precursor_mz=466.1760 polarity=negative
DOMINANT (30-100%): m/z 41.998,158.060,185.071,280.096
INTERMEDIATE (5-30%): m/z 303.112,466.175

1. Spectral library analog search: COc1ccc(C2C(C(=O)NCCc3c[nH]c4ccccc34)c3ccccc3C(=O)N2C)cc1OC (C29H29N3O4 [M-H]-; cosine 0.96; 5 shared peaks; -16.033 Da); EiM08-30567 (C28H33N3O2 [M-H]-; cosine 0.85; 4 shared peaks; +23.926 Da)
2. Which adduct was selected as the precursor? [M-H]-
3. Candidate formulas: C20H35ClNO7P (-1.5 ppm), C17H26F4N7O2P (+2.4 ppm), C28H25N3O4 (-2.6 ppm); 117 CHNOPSFCl formulas within 5 ppm
4. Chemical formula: C28H25N3O4
5. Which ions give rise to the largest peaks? 303.112 C19H15N2O2-, 280.096 C17H14NO3-, 185.071 C11H9N2O-, 158.060 C10H8NO-, 41.998 CNO-
6. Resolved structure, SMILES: CN1C(=O)c2ccccc2C(C(=O)NCCc2c[nH]c3ccccc23)C1c1ccc2c(c1)OCO2
7. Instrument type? Orbitrap ID-X
8. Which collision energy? NCE 20%
